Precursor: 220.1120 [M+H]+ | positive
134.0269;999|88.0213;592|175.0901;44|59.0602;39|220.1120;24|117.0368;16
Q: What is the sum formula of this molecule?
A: C8H17N3O2S
Q: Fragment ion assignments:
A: 175.0901 C7H15N2OS+; 134.0269 C4H8NO2S+; 88.0213 C3H6NS+
Q: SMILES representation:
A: NC(CCSCCN=C(C)N)C(=O)O
Q: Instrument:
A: Orbitrap ID-X
Q: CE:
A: 30% (normalized)
